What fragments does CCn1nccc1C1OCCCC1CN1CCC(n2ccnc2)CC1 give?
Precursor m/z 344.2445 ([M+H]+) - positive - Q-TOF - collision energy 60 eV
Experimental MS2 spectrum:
m/z             интенсивность % отнесение
-----------------------------------------------
69.0445         8               C3H5N2+
70.0651         35              C4H8N+
81.0447         52              C4H5N2+
82.0644         6               C5H8N+
83.0728         6               C5H9N+
84.0807         6               C5H10N+
93.0448         6               C5H5N2+
94.0649         5               C6H8N+
95.0598         4               C5H7N2+
96.0808         19              C6H10N+
98.0964         100             C6H12N+
109.0765        47              C6H9N2+
121.0761        19              C7H9N2+
123.0913        4               C7H11N2+
133.0763        6               C8H9N2+
164.1200        8               C9H14N3+
Ion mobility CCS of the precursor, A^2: 176.7
